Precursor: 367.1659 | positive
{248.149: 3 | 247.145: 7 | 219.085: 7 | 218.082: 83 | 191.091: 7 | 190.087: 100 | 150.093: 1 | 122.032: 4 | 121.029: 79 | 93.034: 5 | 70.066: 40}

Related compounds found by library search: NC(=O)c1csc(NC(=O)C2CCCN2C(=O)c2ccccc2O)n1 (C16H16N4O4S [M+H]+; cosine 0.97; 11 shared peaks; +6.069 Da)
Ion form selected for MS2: [M+H]+
Neutral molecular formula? C21H22N2O4
The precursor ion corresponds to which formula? C21H23N2O4+
Peak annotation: 247.145 C14H19N2O2+, 218.082 C12H12NO3+, 190.087 C11H12NO2+, 121.029 C7H5O2+, 70.066 C4H8N+
functional_groups: amide, phenol, methoxy, benzene ring, pyrrolidine
Structure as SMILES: COc1ccc2c(c1)CCN2C(=O)C1CCCN1C(=O)c1ccccc1O
Which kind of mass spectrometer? Bruker timsTOF Pro 2
CE: 20/40/60 eV combined
CCS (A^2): 267.6
